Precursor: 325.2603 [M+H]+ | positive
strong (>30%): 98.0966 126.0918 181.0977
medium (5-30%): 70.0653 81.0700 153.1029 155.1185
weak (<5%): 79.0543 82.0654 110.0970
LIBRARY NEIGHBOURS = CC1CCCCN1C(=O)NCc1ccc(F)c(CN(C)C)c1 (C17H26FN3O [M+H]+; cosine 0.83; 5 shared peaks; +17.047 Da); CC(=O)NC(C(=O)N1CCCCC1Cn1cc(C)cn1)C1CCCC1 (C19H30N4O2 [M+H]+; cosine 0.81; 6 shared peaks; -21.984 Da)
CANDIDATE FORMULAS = C17H32N4O2 (+1.5 ppm), C12H33ClN8 (+4.2 ppm), C10H29FN10O (+6.3 ppm), C12H30F2N8 (-9.6 ppm), C13H28N10 (+9.8 ppm); 8 CHNOPSFCl formulas within 10 ppm
FORMULA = C17H32N4O2
SMILES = CN(C)CC1CCCCN1C(=O)CNC(=O)NC1CCCCC1
INSTRUMENT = Bruker timsTOF Pro 2
COLLISION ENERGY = 60 eV
CCS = 180.7
